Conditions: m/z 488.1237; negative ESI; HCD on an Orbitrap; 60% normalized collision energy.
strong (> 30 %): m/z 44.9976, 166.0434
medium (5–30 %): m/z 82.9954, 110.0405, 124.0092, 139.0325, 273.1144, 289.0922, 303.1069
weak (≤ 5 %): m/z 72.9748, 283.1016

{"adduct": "[M+HCOO]-", "fragments": "289.0922 C14H14FN4S-, 283.1016 C15H15N4S-, 110.0405 C6H5FN-, 72.9748 C2HOS-", "formula": "C21H22FN5OS2", "rdbe": "13", "smiles": "O=C(CSc1cc(N2CCN(c3ccccc3F)CC2)ncn1)NCc1cccs1"}
